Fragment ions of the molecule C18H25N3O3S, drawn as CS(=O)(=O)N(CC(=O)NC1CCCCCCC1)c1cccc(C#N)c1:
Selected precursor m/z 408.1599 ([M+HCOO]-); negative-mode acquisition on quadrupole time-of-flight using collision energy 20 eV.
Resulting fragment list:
tall, over 30% | 78.986 [CH3O2S-]; 284.177 [C17H22N3O-]
medium, 5 to 30% | 63.965; 362.158 [C18H24N3O3S-]
CCS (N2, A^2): 196.5
